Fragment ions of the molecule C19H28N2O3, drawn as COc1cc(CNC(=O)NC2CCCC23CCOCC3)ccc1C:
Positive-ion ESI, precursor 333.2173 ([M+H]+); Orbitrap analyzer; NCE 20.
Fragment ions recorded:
Tall (>30%) | 135.080
Medium (5-30%) | 156.138	152.107	139.112
Short (<5%) | 333.217	95.085
